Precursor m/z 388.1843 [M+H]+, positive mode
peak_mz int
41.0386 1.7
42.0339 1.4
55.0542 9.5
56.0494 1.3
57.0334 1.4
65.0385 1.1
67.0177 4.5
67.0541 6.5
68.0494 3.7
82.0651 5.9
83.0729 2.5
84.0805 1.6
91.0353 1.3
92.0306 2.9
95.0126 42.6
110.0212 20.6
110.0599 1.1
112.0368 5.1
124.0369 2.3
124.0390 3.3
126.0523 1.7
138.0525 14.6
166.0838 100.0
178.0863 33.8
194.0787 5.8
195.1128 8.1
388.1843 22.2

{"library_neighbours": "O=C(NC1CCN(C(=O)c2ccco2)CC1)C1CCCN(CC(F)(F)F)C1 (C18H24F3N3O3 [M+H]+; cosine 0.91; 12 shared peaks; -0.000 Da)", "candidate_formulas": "C18H24F3N3O3 (+0.1 ppm), C16H26F5N3S (+0.7 ppm), C17H35Cl2NO2S (+1.2 ppm), C26H26ClN (+4.3 ppm); 41 CHNOPSFCl formulas within 5 ppm", "formula": "C18H24F3N3O3", "fragments": "195.1128 C10H15N2O2+; 178.0863 C10H12NO2+; 166.0838 C7H11F3N+; 138.0525 C5H7F3N+; 110.0212 C3H3F3N+; 95.0126 C5H3O2+; 67.0541 C5H7+; 55.0542 C4H7+", "smiles": "O=C(NC1CCN(C(=O)c2ccoc2)CC1)C1CCCN(CC(F)(F)F)C1", "instrument": "Orbitrap ID-X, MSn scans merged into one pseudo-MS2", "collision_energy": "NCE 20/40/45/60 merged"}
